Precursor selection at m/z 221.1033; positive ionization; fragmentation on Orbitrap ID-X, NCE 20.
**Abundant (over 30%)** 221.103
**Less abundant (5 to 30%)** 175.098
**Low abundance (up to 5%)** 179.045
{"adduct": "[M+H]+", "candidate_formulas": "C10H12N4O2 (0.0 ppm), C10H20OS2 (+2.1 ppm), C5H13ClN8 (+3.9 ppm)", "formula": "C10H12N4O2", "precursor_ion": "C10H13N4O2+", "fragments": "175.098 C9H11N4+", "neutral_losses": "CH2O2 (formic acid (or H2O + CO)) to 175.098", "smiles": "Cc1nn(C)cc1-c1ccn(CC(=O)O)n1"}
